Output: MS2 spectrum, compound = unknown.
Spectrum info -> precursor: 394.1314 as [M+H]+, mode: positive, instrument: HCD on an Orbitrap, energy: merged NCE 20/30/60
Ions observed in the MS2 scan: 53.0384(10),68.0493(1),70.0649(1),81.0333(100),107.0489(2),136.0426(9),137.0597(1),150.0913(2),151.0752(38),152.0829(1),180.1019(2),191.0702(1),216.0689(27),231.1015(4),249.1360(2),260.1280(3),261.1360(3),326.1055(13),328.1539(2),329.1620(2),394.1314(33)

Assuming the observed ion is [M+H]+, M is 394.1314 - 1.0073 = 393.1241 Da.
Of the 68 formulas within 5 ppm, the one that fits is C19H23NO6S (-1.2 ppm, RDBE 9).
Formulas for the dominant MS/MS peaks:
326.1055 C15H20NO5S+, loss of C4H4O
231.1015 C14H15O3+, loss of C5H9NO3S
216.0689 C9H14NO3S+, loss of C10H10O3
151.0752 C9H11O2+, loss of C10H13NO4S
136.0426 C4H10NO2S+, loss of C15H14O4
81.0333 C5H5O+, loss of C14H19NO5S
53.0384 C4H5+, loss of C15H19NO6S
Candidate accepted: C1C(S(=O)(=O)Cc2ccco2)CCN1C(=O)Cc1ccc(OC)c(OC)c1, C19H23NO6S.
